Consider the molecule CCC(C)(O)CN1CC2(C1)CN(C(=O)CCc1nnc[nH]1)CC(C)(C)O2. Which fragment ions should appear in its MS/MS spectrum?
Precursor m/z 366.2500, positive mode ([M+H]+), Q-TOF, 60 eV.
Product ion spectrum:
68.050 3 C4H6N+
69.070 9 C5H9+
70.066 3 C4H8N+
79.054 3 C6H7+
81.069 2 C6H9+
82.065 3 C5H8N+
84.081 6 C5H10N+
86.096 2 C5H12N+
91.055 2 C7H7+
94.066 2 C6H8N+
96.056 100 C4H6N3+
98.097 13 C6H12N+
107.073 3 C7H9N+
108.081 3 C7H10N+
110.096 2 C7H12N+
122.098 2 C8H12N+
124.051 39 C5H6N3O+
126.092 6 C7H12NO+
128.107 4 C7H14NO+
140.107 4 C8H14NO+
